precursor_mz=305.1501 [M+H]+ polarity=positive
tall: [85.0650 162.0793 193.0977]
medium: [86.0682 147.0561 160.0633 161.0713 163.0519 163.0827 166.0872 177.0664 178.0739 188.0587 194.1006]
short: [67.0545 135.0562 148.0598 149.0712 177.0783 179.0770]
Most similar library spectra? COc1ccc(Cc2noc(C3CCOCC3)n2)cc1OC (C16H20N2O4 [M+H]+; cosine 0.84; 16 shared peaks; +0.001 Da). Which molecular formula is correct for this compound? C16H20N2O4. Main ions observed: 193.0977 C10H13N2O2+, 178.0739 C9H10N2O2+, 162.0793 C9H10N2O+, 147.0561 C8H7N2O+, 85.0650 C5H9O+. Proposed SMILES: COc1ccc(Cc2noc(C3OCCC3C)n2)cc1OC. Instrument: Bruker timsTOF Pro 2. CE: 40 eV. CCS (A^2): 174.9.
